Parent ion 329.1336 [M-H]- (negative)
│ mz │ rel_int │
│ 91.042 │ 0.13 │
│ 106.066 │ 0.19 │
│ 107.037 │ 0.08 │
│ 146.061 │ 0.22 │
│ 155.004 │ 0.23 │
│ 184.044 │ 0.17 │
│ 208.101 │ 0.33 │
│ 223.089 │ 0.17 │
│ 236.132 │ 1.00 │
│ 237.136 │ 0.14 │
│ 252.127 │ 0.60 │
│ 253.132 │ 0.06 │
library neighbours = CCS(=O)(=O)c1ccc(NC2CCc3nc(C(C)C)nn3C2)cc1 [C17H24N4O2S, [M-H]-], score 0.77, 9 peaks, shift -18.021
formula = C18H22N2O2S
precursor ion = C18H21N2O2S-
fragments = 236.132 C16H16N2-; 208.101 C14H12N2-; 184.044 C8H10NO2S-; 155.004 C6H5NO2S-; 106.066 C7H8N-
smiles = c1ccccc1N1CCC(Nc2ccc(S(=O)(=O)CC)cc2)C1
instrument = Bruker timsTOF Pro 2
collision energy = 40 eV
ccs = 186.0
